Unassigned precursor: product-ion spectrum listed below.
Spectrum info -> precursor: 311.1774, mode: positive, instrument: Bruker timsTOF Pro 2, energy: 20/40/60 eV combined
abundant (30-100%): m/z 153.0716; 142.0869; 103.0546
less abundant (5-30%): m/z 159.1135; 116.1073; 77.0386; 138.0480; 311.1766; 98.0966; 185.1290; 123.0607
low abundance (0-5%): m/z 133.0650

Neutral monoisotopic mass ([M+H]+): 311.1774 - 1.0073 = 310.1701 Da
26 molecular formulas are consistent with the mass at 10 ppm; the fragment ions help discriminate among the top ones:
C16H23FN2O3 +2.7 ppm, 100%
C16H26N2O2S -4.4 ppm, 57%
C10H24FN6O2P +6.1 ppm, 41%
C19H22N2O2 +6.4 ppm, 57%
C9H20F2N8O2 +7.7 ppm, 41%
m/z 123.0607 is explained by C16H23FN2O3 as C8H8F+; no subformula of C19H22N2O2 matches it.
Chosen: C16H23FN2O3. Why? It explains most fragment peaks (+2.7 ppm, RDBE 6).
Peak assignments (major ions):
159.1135 C7H15N2O2+, loss of C9H9FO
153.0716 C9H10FO+, loss of C7H14N2O2
142.0869 C7H12NO2+, loss of C9H12FNO
116.1073 C6H14NO+, loss of C10H10FNO2
103.0546 C8H7+, loss of C8H17FN2O3
It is N-[1-(2-fluoro-6-methoxyphenyl)ethyl]-4-(hydroxymethyl)piperidine-1-carboxamide, C16H23FN2O3; SMILES string COc1cccc(F)c1C(C)NC(=O)N1CCC(CO)CC1.
